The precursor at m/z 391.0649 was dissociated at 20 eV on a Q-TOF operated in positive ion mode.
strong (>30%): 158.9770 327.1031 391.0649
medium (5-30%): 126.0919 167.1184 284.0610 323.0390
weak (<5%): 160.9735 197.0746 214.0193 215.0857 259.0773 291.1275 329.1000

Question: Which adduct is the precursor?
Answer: [M+H]+
Question: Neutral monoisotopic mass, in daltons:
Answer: 390.0572
Question: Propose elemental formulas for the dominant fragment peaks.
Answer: 323.0390 C12H17Cl2N2O2S+, 215.0857 C9H15N2O2S+, 167.1184 C9H15N2O+, 158.9770 C7H5Cl2+, 126.0919 C7H12NO+
Question: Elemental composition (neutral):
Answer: C16H20Cl2N2O3S
Question: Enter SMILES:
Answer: O=C(C1CC1)N1CCCN(S(=O)(=O)Cc2ccc(Cl)cc2Cl)CC1
